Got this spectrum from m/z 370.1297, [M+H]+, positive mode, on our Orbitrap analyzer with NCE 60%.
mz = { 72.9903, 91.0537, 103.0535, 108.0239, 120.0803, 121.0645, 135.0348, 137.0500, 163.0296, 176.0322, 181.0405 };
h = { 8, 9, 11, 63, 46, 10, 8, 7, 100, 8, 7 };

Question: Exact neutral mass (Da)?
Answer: 369.1237
Question: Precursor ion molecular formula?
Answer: C18H17FN5O3+
Question: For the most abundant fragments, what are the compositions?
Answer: 121.0645 C8H9O+; 120.0803 C8H10N+; 108.0239 C6H3FN+; 103.0535 C8H7+; 91.0537 C7H7+
Question: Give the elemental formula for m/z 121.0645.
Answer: C8H9O+
Question: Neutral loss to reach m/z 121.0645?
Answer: C10H8FN5O2
Question: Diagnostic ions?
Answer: 120.0803 = phenylalanine immonium, 91.0537 = benzyl/tropylium
Question: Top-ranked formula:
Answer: C18H16FN5O3
Question: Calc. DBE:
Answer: 13
Question: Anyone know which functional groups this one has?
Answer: ester; amide; methoxy; benzene ring; aryl fluoride
Question: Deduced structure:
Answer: COC(=O)C(Cc1ccccc1)NC(=O)c1cc(F)ccc1-n1cnnn1
